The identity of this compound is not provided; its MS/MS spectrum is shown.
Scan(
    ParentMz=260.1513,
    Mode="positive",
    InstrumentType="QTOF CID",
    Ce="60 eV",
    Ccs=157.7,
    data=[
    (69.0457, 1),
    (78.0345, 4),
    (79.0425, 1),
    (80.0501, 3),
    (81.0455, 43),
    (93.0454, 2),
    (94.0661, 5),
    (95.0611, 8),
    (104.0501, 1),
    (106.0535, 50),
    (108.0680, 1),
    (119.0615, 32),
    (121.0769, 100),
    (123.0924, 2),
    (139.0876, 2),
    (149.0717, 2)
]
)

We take [M+H]+, so the intact neutral weighs 260.1513 - 1.0073 = 259.1440 Da.
The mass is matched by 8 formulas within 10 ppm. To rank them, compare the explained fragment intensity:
C13H17N5O +2.8 ppm, 100%
C10H18FN5O2 -1.7 ppm, 86%
C11H22N3O2P -3.6 ppm, 86%
C12H22ClN3O -4.3 ppm, 25%
C8H17F4N5 +7.8 ppm, 20%
Given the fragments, C13H17N5O is the most plausible formula (+2.8 ppm; RDBE 8).
Annotated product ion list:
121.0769 C7H9N2+, loss of C6H9N3O
119.0615 C7H7N2+, loss of C6H11N3O
106.0535 C6H6N2+, loss of C7H12N3O
95.0611 C5H7N2+, loss of C8H11N3O
94.0661 C6H8N+, loss of C7H10N4O
81.0455 C4H5N2+, loss of C9H13N3O
80.0501 C5H6N+, loss of C8H12N4O
78.0345 C5H4N+, loss of C8H14N4O
Portions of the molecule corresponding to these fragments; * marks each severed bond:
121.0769 *C1CCCc2nccn21
119.0615 *C1CCCc2nccn21
106.0535 *CCCc1nccn1*
95.0611 *CCc1nccn1*
All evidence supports C13H17N5O with the connectivity CN(Cc1ncc[nH]1)C(=O)C1CCCc2nccn21.
